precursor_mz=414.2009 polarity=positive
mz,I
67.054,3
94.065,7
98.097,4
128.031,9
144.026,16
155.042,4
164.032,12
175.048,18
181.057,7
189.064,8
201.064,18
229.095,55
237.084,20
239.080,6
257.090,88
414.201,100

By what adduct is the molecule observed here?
[M+H]+
Formula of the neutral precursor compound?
C20H26F3N3O3
Write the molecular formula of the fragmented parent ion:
C20H27F3N3O3+
Which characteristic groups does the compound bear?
ester, amide, methoxy, pyridine, piperidine, trifluoromethyl
Annotated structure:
COC(=O)C1(NC(=O)C2CCCN(c3ncccc3C(F)(F)F)C2)CCCCC1
MS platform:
Bruker timsTOF Pro 2
Which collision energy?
stepped 20/40/60 eV
CCS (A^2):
190.9
